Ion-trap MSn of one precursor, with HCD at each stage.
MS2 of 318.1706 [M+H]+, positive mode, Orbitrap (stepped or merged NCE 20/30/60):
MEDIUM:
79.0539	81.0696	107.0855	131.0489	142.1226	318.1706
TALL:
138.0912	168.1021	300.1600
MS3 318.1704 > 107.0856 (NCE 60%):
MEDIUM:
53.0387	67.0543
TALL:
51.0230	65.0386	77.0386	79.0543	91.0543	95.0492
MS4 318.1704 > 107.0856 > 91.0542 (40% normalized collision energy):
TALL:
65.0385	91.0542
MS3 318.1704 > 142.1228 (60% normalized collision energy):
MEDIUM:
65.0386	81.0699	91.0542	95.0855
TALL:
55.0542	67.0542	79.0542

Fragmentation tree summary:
C18H24NO4+ -(C10H13NO4)-> C8H11+ -(CH4)-> C7H7+
C18H24NO4+ -(C10H8O3)-> C8H16NO+
Assigned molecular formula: C18H23NO4
SMILES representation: O=C(O)C(CC(=O)N1CCC2(CCOCC2)C1)c1ccccc1
